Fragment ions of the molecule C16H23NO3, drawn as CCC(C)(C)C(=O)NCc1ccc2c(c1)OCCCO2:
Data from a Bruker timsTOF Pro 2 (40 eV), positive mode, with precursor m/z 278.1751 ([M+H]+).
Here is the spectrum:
       mz    Height     label
-----------------------------
  71.0853      0.03    C5H11+
  77.0387      0.09     C6H5+
  79.0544      0.07     C6H7+
  91.0543      0.04     C7H7+
 105.0327      0.03    C7H5O+
 107.0492      0.10    C7H7O+
 107.0855      0.04    C8H11+
 115.0543      0.05     C9H7+
 117.0701      0.14     C9H9+
 123.0444      0.20   C7H7O2+
 135.0446      1.00   C8H7O2+
 135.0811      0.06   C9H11O+
 145.0652      0.03   C10H9O+
 163.0760      0.95 C10H11O2+
